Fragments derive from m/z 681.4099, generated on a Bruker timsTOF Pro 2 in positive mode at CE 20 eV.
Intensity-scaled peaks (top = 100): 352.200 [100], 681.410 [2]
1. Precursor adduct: [2M+Na]+
2. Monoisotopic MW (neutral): 329.2103
3. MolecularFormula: C19H27N3O2
4. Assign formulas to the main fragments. 352.200 C19H27N3NaO2+
